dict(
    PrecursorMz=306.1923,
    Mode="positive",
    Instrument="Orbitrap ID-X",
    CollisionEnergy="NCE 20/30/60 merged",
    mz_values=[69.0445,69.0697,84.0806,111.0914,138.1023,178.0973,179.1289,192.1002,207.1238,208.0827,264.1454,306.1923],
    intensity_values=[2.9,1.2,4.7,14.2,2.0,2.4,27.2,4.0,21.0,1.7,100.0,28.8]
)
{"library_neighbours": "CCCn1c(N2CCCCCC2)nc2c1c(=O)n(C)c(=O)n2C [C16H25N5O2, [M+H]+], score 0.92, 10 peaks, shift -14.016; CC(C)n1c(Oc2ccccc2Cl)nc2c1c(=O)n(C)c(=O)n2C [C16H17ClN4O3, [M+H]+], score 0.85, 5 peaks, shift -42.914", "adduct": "[M+H]+", "candidate_formulas": "C15H23N5O2 (-0.5 ppm), C15H31NOS2 (+1.0 ppm), C10H24ClN9 (+2.3 ppm), C12H24FN5O3 (-4.2 ppm); 6 CHNOPSFCl formulas within 5 ppm", "formula": "C15H23N5O2", "precursor_ion": "C15H24N5O2+", "fragments": "264.1454 C12H18N5O2+; 192.1002 C9H12N4O+; 179.1289 C9H15N4+; 84.0806 C5H10N+", "smiles": "CC(C)n1c(N2CCCCC2)nc2c1c(=O)n(C)c(=O)n2C"}
